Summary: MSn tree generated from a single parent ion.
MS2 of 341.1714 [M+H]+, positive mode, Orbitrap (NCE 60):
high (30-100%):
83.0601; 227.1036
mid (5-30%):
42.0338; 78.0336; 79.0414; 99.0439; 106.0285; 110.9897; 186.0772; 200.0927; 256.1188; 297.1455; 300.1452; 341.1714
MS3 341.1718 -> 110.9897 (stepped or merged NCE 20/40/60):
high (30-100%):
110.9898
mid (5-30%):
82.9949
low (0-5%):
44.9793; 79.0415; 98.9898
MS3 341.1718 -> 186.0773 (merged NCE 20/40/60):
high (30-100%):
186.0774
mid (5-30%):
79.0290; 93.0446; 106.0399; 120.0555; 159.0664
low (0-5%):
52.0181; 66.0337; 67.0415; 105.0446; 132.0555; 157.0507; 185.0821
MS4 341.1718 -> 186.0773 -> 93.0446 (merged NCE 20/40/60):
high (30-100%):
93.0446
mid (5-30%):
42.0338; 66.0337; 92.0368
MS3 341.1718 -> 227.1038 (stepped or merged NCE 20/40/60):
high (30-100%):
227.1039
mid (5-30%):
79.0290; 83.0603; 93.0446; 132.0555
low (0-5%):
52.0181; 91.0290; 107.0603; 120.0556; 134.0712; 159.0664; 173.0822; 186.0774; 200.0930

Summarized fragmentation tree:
C17H21N6O2+ -(C8H13NO2)-> C9H8N5+
C17H21N6O2+ -(C6H10O2)-> C11H11N6+
- Formula: C17H20N6O2
- Structural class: Organoheterocyclic compounds > Azaspirodecane derivatives
- SMILES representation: Cc1nccn1-c1cc(N2CCC3(CC2)OCCO3)nc2ccnn12
